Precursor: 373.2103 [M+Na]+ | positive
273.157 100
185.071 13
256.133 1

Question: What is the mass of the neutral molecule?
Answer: 350.2206
Question: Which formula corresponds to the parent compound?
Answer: C19H30N2O4
Question: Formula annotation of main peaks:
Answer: 273.157 C14H22N2NaO2+
Question: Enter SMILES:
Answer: Cc1ccc(C(=O)NCC2(NC(=O)OC(C)(C)C)CCCCCC2)o1
Question: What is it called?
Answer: tert-butyl N-(1-{[(5-methylfuran-2-yl)formamido]methyl}cycloheptyl)carbamate
Question: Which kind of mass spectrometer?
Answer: Bruker timsTOF Pro 2
Question: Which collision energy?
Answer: 40 eV
Question: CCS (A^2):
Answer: 197.3
